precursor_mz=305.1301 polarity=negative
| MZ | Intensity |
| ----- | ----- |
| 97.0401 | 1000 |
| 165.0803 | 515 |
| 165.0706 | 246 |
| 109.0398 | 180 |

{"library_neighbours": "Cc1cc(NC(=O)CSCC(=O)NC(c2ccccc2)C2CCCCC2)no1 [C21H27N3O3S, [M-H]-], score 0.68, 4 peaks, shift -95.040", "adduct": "[M-H]-", "formula": "C19H18N2O2", "groups": "amide, benzene ring", "smiles": "c1ccccc1C(CC(=O)Nc1cnoc1C)c1ccccc1", "instrument": "Bruker timsTOF Pro 2", "collision_energy": "60 eV", "ccs": "176.5"}
